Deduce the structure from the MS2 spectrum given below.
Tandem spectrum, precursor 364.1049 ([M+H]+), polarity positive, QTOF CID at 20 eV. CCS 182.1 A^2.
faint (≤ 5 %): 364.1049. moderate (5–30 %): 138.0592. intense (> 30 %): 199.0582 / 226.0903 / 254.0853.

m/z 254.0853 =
C12H16NO3S+
Formula:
C18H21NO3S2
Hydrogen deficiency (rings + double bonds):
9
What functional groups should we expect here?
amide; sulfone; thioether; benzene ring
Structure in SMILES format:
CCS(=O)(=O)CCNC(=O)C(Sc1ccccc1)c1ccccc1
